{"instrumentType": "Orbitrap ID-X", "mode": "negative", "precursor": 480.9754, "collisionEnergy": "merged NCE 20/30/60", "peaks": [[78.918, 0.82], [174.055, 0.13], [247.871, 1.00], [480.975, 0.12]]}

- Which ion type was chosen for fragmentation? [M-H]-
- Give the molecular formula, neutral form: C19H20Br2N2O3
- Present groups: urea, benzene ring, aryl bromide
- Annotation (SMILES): CC1(C)OCC(NC(=O)Nc2ccc(Br)cc2Br)C(c2ccccc2)O1
